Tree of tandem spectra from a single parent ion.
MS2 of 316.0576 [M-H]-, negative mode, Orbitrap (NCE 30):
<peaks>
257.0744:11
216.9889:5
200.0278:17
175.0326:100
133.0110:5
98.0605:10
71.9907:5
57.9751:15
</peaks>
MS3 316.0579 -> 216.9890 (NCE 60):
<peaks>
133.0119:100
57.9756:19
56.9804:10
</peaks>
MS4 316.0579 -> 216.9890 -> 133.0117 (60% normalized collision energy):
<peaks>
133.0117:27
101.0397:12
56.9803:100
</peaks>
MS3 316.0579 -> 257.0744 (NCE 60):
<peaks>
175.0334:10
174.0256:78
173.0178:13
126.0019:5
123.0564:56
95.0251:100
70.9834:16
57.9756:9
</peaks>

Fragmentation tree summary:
C15H14N3OS2- -(C5H9NO)-> C10H5N2S2-
C15H14N3OS2- -(CHNS)-> C14H13N2OS-
Which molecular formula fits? C15H15N3OS2
2D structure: O=C(NC(=S)Nc1nc(-c2ccccc2)cs1)C1CCC1
